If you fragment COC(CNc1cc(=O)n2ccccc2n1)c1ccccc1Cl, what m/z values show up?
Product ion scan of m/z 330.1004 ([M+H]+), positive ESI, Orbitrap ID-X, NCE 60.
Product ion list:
strong (>30%): 95.0601 96.0440 137.0150 [C8H6Cl+] 145.0394 [C8H5N2O+]
medium (5-30%): 78.0336 102.0461 [C8H6+] 118.0649 [C8H8N+] 146.0473 149.0150 [C9H6Cl+] 154.0415 [C8H9ClN+] 169.0521 204.0209
